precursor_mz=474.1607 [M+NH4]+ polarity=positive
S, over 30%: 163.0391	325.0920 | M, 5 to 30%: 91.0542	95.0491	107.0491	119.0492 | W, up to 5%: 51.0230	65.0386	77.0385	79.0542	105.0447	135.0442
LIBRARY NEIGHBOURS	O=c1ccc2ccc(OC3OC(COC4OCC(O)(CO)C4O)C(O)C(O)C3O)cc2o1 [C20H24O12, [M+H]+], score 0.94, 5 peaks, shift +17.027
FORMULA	C20H24O12
NP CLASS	Shikimates and Phenylpropanoids / Coumarins
GROUPS	alcohol; glycoside; benzene ring
SMILES	O=c1ccc2ccc(OC3OC(COC4OCC(O)C(O)C4O)C(O)C(O)C3O)cc2o1
REPORTED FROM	Stellera chamaejasme
INSTRUMENT	Orbitrap ID-X, MSn scans merged into one pseudo-MS2
COLLISION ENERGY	merged NCE 15/20/40/60
